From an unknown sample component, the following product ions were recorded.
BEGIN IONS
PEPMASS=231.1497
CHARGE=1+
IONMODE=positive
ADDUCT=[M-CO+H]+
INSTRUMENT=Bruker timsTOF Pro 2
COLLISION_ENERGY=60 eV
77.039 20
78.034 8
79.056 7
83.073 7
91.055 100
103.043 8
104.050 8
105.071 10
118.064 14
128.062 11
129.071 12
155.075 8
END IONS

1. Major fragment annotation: 155.075 C11H9N+; 118.064 C8H8N+; 105.071 C8H9+; 104.050 C7H6N+; 103.043 C7H5N+; 91.055 C7H7+; 78.034 C5H4N+; 77.039 C6H5+
2. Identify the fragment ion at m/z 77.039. C6H5+
3. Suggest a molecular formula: C15H18N2O2
4. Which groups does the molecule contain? lactam, benzene ring, pyrrolidine
5. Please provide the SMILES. O=C1CC2CCCN2C(=O)C(Cc2ccccc2)N1
